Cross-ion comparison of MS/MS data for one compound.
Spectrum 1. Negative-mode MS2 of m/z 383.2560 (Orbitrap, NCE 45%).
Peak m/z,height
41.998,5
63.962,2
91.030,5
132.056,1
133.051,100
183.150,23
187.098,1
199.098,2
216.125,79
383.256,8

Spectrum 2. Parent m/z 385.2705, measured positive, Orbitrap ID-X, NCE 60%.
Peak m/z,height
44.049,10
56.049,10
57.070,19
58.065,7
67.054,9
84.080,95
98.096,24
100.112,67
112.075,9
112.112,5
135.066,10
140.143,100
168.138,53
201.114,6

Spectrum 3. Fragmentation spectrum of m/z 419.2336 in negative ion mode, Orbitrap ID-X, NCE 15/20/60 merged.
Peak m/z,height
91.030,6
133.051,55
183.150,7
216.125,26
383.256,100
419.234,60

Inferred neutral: 384.2633 from 383.2560 as [M-H]-, 384.2632 from 385.2705 as [M+H]+, 384.2642 from 419.2336 as [M+Cl]-
- What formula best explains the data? C21H32N6O
- Dominant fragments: from the [M-H]- precursor, 216.125 C11H14N5-; 183.150 C10H19N2O-; 133.051 C6H5N4-; 41.998 CNO-
- Proposed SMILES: CC(C)CN1CCCC(C(=O)NCC(Nc2ncnn3cccc23)C2CC2)C1
